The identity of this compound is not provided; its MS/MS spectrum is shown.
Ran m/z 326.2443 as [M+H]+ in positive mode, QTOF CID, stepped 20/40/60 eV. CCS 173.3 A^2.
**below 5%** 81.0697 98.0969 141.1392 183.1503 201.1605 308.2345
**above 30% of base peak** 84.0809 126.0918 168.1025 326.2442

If [M+H]+ is correct, the neutral compound is 326.2443 - 1.0073 = 325.2370 Da.
Entry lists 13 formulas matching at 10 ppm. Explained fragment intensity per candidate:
C10H31N9OS -0.6 ppm, 73%
C17H31N3O3 +1.5 ppm, 100%
C13H27N9O +9.7 ppm, 100%
Candidates C17H31N3O3 and C13H27N9O share identical fragment coverage; final call C17H31N3O3 (+1.5 ppm, RDBE 4).
Taking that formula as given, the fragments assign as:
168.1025 C9H14NO2+, loss of C8H18N2O
126.0918 C7H12NO+, loss of C10H20N2O2
84.0809 C5H10N+, loss of C12H22N2O3; tetrahydropyridinium (piperidine type)
Identified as 2-(1-acetylpiperidin-2-yl)-1-[4-(2-hydroxy-2-methylpropyl)piperazin-1-yl]ethan-1-one (C17H31N3O3); SMILES: CC(=O)N1CCCCC1CC(=O)N1CCN(CC(C)(C)O)CC1
Remember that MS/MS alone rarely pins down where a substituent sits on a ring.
